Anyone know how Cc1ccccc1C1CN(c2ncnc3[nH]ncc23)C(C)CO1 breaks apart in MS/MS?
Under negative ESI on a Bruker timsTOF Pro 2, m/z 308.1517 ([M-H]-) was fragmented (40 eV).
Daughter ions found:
# INTENSE, > 30 %
248.094 [C14H10N5-] / 158.047 [C7H4N5-] / 250.110 [C14H12N5-] / 174.079 [C8H8N5-] / 133.039 / 188.094 [C9H10N5-] / 308.152 [C17H18N5O-] / 172.063 [C8H6N5-] / 290.141 [C17H16N5-]
# MODERATE, 5–30 %
234.079 [C13H8N5-] / 135.032 / 148.063 [C6H6N5-] / 132.031 [C5H2N5-] / 132.044 / 185.070 / 133.066 [C9H9O-]
